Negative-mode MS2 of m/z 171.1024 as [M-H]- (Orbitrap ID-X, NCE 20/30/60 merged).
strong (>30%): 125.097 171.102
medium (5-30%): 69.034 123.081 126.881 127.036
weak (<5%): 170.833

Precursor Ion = C9H15O3-
Neutral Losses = CH2O2 (formic acid (or H2O + CO)) to 125.097
Formula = C9H16O3
Rdbe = 2
Groups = carboxylic acid, alcohol
Smiles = CCC1CCC(O)(C(=O)O)CC1
